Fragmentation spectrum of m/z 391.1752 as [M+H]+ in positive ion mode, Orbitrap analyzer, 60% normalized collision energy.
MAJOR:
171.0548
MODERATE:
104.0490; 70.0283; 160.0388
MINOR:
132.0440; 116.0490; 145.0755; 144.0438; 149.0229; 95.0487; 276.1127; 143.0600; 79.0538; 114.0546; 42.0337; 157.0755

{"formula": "C22H22N4O3", "smiles": "Cc1c(NC(=O)c2cnn(-c3ccccc3)c2)cccc1C(=O)N1CCOCC1"}
